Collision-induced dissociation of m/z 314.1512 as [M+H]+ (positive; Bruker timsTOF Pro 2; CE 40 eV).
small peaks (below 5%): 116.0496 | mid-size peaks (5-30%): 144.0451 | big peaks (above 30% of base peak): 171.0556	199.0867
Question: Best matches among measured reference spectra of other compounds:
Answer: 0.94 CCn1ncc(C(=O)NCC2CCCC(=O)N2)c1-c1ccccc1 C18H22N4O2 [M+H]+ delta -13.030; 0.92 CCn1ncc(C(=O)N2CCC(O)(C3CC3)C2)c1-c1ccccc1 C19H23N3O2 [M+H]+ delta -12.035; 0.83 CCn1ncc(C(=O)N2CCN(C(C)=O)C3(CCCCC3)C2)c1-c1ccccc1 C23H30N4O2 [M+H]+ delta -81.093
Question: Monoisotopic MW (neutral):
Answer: 313.1426
Question: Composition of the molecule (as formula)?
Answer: C17H19N3O3
Question: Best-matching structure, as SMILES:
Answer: CCn1ncc(C(=O)N2CC(C)(C(=O)O)C2)c1-c1ccccc1
